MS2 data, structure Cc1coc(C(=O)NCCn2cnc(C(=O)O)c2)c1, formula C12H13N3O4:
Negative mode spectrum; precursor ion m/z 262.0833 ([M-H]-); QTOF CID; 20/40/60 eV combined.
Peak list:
67.031	15	C3H3N2-
111.020	100	C4H3N2O2-
148.041	4
191.083	15
218.094	10	C11H12N3O2-
Ion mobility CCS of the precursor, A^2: 162.9
